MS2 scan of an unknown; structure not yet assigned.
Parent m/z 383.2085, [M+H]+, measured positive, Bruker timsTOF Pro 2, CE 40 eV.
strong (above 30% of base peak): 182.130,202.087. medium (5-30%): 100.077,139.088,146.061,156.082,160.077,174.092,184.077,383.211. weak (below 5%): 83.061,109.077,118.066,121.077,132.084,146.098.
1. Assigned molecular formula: C21H26N4O3
2. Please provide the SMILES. Cc1cnn(CC2CN(C(=O)CCCc3ccc4c(c3)CC(=O)N4)CCO2)c1
